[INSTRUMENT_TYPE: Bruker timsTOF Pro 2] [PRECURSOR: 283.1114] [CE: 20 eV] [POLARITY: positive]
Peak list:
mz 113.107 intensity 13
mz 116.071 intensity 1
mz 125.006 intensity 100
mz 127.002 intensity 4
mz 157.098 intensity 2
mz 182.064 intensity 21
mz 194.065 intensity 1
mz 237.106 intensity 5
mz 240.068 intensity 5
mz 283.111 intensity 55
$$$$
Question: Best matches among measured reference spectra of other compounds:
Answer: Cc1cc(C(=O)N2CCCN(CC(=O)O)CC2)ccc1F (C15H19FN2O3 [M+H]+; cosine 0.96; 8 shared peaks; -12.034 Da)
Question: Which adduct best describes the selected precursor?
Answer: [M+H]+
Question: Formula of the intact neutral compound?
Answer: C13H18N2O3S
Question: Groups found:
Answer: carboxylic acid, amide, tertiary amine, thiophene
Question: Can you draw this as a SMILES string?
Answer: Cc1cscc1C(=O)N1CCCN(CC(=O)O)CC1
